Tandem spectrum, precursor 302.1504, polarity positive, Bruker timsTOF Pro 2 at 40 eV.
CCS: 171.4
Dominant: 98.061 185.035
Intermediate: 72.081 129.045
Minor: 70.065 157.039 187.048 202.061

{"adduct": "[M+H]+", "formula": "C16H19N3O3", "groups": "ester; urea; benzene ring; indole; pyrrolidine", "smiles": "CCOC(=O)c1[nH]c2ccccc2c1NC(=O)N1CCCC1"}
